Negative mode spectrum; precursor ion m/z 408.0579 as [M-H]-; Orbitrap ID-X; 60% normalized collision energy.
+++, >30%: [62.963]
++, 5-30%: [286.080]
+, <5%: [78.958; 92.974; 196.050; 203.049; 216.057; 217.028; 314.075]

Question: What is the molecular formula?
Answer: C14H15F3N3O6P
Question: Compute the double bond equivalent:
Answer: 8
Question: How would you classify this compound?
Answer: Benzodiazines
Question: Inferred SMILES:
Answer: O=c1[nH]c2cc(C(F)(F)F)c(N3CCOCC3)cc2n(CP(=O)(O)O)c1=O
Question: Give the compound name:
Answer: Fanapanel
